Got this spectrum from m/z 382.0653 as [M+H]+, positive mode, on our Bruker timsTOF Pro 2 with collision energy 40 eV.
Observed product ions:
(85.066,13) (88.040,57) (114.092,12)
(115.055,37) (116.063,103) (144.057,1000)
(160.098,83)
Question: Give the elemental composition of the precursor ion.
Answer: C17H21BrNO4+
Question: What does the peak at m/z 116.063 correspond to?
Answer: C9H8+
Question: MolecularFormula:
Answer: C17H20BrNO4
Question: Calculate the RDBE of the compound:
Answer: 8
Question: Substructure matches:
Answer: carboxylic acid; amide; benzene ring; aryl bromide
Question: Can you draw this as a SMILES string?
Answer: O=C(O)CN(C(=O)C1CC1c1cccc(Br)c1)C1CCOCC1
